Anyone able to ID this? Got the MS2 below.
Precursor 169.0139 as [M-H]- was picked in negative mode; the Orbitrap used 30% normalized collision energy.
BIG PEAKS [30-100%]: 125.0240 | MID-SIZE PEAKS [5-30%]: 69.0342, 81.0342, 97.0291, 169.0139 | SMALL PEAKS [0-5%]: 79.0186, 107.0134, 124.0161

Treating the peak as [M-H]- leaves a neutral of 169.0139 + 1.0073 = 170.0212 Da.
The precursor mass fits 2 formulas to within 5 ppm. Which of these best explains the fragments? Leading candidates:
C5H8F2O2S -0.8 ppm, 98%
C7H6O5 -2.0 ppm, 100%
m/z 107.0134 fits C7H6O5 (as C6H3O2-) and rules out C5H8F2O2S.
Given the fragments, C7H6O5 is the most plausible formula (-2.0 ppm; RDBE 5).
Proposed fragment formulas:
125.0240 C6H5O3-, loss of carbon dioxide (CO2)
97.0291 C5H5O2-, loss of C2O3
81.0342 C5H5O-, loss of C2O4
Substructures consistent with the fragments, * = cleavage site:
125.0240 *c1cc(O)c(O)c(O)c1
Compound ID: Gallic acid; molecular formula C7H6O5; SMILES c1(O)cc(C(=O)O)cc(O)c1O
Where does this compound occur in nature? Vitis vinifera, Camellia sinensis, Terminalia chebula, Rhodiola rosea and others
